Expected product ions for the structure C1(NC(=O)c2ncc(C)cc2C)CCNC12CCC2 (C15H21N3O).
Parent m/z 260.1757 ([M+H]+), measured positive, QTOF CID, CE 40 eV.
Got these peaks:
Minor, ≤ 5 % at m/z 91.0550 [C7H7+] 93.0707 [C7H9+] 124.0759 [C7H10NO+].
Moderate, 5–30 % at m/z 77.0395 [C6H5+] 79.0550 [C6H7+] 81.0706 [C6H9+] 82.0659 [C5H8N+] 110.0975 [C7H12N+] 133.0767 [C8H9N2+] 134.0608 [C8H8NO+].
Major, > 30 % at m/z 106.0656 [C7H8N+].
